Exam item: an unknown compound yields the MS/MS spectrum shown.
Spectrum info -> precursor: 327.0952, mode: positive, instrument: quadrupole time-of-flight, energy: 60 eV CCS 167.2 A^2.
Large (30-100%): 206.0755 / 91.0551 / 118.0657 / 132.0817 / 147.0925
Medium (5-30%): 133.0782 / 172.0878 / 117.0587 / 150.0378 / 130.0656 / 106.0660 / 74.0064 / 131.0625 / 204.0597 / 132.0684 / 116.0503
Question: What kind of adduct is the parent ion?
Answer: [M+H]+
Question: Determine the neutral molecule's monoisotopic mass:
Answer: 326.0871
Question: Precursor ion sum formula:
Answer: C13H19N4O2S2+
Question: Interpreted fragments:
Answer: 206.0755 C10H12N3S+, 172.0878 C10H10N3+, 91.0551 C7H7+
Question: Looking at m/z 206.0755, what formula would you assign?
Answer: C10H12N3S+
Question: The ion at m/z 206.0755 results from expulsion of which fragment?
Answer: C3H7NO2S
Question: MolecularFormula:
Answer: C13H18N4O2S2
Question: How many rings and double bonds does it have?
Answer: 7
Question: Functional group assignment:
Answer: sulfonamide, thioether, benzene ring
Question: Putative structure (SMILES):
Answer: c1(-c2ccc(C)cc2)nnc(SCCNS(C)(=O)=O)n1C
